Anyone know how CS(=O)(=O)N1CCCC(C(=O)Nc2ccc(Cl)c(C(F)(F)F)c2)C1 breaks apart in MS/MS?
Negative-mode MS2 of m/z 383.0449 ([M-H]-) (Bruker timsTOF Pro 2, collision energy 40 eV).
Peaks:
strong (>30%): 193.9992 [C7H4ClF3N-] 305.0676 [C13H13ClF3N2O-]
medium (5-30%): 120.0125 [C3H6NO2S-]
